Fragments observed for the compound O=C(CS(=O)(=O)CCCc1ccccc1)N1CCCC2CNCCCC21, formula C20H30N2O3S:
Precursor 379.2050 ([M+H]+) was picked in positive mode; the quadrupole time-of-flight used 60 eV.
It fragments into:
m/z  relative abundance  Ion
138.129  1.00  C9H16N+
96.082  0.83  C6H10N+
91.055  0.82  C7H7+
110.097  0.73  C7H12N+
124.113  0.36  C8H14N+
93.071  0.29  C7H9+
136.113  0.26  C9H14N+
79.055  0.22  C6H7+
84.081  0.19  C5H10N+
77.039  0.18  C6H5+
82.066  0.15  C5H8N+
70.066  0.15  C4H8N+
95.086  0.13  C7H11+
94.066  0.12  C6H8N+
122.097  0.12  C8H12N+
109.102  0.11  C8H13+
Collision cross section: 181.4
